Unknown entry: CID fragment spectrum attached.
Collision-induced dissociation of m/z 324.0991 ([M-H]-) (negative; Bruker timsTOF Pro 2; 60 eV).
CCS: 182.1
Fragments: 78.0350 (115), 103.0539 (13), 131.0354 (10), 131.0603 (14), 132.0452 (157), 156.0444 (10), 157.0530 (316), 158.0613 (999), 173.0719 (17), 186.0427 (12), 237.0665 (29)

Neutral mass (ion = [M-H]-): 324.0991 + 1.0073 = 325.1064 Da.
With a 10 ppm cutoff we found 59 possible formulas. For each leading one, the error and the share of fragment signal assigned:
C17H15N3O4 +0.4 ppm, 100%
C10H15N9O2S -1.7 ppm, 100%
C12H16ClN7O2 +3.0 ppm, 100%
Equal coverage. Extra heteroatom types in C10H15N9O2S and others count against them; C17H15N3O4 stands (+0.4 ppm, RDBE 12).
Fragment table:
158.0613 C10H8NO-, loss of C7H6N2O3
157.0530 C10H7NO-, loss of C7H7N2O3
132.0452 C8H6NO-, loss of C9H8N2O3
78.0350 C5H4N-, loss of C12H10N2O4
Fragments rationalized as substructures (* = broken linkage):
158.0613 *C(C)c1ccc2c(c1)CC(=O)N2
132.0452 *c1ccc2c(c1)CC(=O)N2
78.0350 *c1ccc(*)nc1
Solution: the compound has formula C17H15N3O4 and SMILES CC(NC(=O)c1ccc(C(=O)O)nc1)c1ccc2c(c1)CC(=O)N2.
